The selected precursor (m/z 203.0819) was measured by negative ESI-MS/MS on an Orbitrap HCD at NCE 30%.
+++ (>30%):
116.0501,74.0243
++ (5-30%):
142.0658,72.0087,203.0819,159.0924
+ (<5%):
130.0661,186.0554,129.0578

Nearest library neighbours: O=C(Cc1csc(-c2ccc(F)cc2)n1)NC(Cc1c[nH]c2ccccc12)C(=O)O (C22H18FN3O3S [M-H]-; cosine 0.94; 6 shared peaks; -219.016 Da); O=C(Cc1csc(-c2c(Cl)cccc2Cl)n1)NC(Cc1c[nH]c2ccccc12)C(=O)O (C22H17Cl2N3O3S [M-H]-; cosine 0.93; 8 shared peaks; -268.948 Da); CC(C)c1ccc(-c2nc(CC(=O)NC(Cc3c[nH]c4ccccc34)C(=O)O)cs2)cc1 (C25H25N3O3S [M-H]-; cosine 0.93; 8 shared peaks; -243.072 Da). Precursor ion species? [M-H]-. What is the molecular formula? C11H12N2O2. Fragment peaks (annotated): 159.0924 C10H11N2-; 142.0658 C10H8N-; 116.0501 C8H6N-; 74.0243 C2H4NO2-; 72.0087 C2H2NO2-. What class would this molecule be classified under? Indolyl carboxylic acids and derivatives. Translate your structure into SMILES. NC(Cc1c[nH]c2ccccc12)C(=O)O. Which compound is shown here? tryptophan. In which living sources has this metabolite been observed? Atractylodes lancea, Solanum lycopersicum, Caenorhabditis elegans and 29 more.
